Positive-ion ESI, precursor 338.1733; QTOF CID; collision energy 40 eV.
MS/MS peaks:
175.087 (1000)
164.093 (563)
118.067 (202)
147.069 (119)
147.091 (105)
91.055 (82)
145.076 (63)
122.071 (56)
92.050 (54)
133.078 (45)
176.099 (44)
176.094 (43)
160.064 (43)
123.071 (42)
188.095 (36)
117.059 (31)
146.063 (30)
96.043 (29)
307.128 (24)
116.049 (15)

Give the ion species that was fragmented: [M+H]+. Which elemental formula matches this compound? C17H19N7O. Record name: (4R,5S)-4-({1,6-dimethyl-1H-pyrazolo[3,4-d]pyrimidin-4-yl}amino)-1-methyl-5-(pyridin-3-yl)pyrrolidin-2-one. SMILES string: Cc1nc(NC2CC(=O)N(C)C2c2cccnc2)c2cnn(C)c2n1.
